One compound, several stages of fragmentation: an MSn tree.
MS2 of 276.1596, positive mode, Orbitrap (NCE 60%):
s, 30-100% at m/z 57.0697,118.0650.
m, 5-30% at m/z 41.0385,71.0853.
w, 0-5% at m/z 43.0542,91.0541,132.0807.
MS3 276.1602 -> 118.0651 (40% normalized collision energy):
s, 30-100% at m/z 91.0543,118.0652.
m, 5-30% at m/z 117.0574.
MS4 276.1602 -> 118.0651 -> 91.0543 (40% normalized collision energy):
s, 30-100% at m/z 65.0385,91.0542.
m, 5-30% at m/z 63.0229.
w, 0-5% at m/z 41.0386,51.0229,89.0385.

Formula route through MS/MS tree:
C16H22NO3+ -(C8H14O3)-> C8H8N+ -(CHN)-> C7H7+
Precursor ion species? [M+H]+. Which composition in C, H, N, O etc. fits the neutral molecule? C16H21NO3. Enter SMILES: CC(C)(C)CC(=O)N1CC(CC(=O)O)c2ccccc21.
